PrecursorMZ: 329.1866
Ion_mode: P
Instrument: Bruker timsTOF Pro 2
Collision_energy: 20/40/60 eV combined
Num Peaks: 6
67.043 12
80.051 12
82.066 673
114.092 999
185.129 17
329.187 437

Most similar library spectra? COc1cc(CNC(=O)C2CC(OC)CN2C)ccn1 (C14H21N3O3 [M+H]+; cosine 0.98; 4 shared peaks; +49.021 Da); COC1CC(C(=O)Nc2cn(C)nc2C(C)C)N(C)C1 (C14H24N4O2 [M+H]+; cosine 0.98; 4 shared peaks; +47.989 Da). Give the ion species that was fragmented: [M+H]+. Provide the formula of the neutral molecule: C19H24N2O3. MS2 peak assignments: 114.092 C6H12NO+; 82.066 C5H8N+. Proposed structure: COC1CC(C(=O)NCCOc2ccc3ccccc3c2)N(C)C1.
